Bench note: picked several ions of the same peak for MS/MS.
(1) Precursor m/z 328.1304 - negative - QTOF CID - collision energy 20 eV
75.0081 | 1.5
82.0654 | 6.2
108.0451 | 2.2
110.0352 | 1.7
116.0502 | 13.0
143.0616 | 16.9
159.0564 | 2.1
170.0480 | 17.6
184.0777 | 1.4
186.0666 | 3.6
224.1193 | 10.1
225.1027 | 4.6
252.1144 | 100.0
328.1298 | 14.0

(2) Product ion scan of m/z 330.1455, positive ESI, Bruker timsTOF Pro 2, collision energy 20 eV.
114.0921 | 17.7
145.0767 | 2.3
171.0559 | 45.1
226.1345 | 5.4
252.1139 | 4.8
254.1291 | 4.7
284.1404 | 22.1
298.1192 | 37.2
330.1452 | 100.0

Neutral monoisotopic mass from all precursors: 329.1377 from 328.1304 as [M-H]-; 329.1382 from 330.1455 as [M+H]+.
Formula	C17H19N3O4
Fragments	from the [M+H]+ precursor, 298.1192 C16H16N3O3+, 284.1404 C16H18N3O2+, 226.1345 C14H16N3+, 171.0559 C10H7N2O+, 114.0921 C6H12NO+
Smiles	COCC1(C(=O)O)CCCN1C(=O)c1ccnn1-c1ccccc1
Name	2-(methoxymethyl)-1-(1-phenyl-1H-pyrazole-5-carbonyl)pyrrolidine-2-carboxylic acid
